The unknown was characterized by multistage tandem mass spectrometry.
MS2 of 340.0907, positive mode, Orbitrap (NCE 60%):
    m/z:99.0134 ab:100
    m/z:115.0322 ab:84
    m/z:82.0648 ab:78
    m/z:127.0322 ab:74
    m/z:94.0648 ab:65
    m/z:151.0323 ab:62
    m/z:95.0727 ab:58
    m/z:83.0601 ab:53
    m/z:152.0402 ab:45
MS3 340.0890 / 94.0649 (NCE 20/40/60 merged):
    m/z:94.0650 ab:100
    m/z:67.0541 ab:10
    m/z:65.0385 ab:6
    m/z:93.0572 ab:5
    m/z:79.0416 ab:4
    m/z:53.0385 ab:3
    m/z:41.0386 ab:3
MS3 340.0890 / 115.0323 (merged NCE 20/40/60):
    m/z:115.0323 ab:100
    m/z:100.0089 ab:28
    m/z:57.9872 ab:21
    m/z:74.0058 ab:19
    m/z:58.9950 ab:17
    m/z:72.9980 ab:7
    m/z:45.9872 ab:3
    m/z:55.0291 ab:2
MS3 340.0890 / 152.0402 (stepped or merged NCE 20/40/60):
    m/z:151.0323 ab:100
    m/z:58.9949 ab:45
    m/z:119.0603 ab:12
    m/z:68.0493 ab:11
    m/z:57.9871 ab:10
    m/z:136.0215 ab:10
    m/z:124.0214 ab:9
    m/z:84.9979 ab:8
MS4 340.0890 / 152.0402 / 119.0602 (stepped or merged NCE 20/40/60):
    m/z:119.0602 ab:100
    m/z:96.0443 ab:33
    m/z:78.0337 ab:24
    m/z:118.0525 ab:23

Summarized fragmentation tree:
C13H18N5O2S2+, minus C7H10N4O2S2 gives C6H8N+
C13H18N5O2S2+, minus C9H11N3O2S gives C4H7N2S+
C13H18N5O2S2+, minus C6H10N3O2S gives C7H8N2S+, minus HS gives C7H7N2+
ADDUCT: [M+H]+
FORMULA: C13H17N5O2S2
SMILES: Cn1ccnc1S(=O)(=O)N1CC2CN(c3nccs3)CC2C1
